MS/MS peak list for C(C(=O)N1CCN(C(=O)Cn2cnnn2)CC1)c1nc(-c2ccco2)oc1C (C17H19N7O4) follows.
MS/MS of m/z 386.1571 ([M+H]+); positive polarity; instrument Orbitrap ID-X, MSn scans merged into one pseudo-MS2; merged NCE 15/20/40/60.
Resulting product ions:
Ion m/z | Int.
69.0334 | 0.54
94.0286 | 0.86
95.0127 | 0.48
162.0549 | 0.90
169.1084 | 1.00
190.0498 | 0.76
358.1509 | 0.59
386.1575 | 0.46
